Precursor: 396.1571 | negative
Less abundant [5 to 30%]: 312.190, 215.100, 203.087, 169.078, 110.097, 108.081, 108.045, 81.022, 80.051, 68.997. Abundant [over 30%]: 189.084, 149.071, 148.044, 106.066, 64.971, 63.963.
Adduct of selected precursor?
[M-H]-
Candidate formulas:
C16H26F3N3O3S (-0.8 ppm), C13H27N5O7S (+3.2 ppm), C16H24ClN7O3 (+3.7 ppm), C25H23N3S (+7.8 ppm), C26H23NO3 (-8.6 ppm); 109 CHNOPSFCl formulas within 10 ppm
What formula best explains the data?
C16H26F3N3O3S
SMILES:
O=C(C1CCN(CC(F)(F)F)CC1)N1CC(S(=O)(=O)NC2CCCC2)C1
Instrument:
Bruker timsTOF Pro 2
Energy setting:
60 eV
Collision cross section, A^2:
197.8
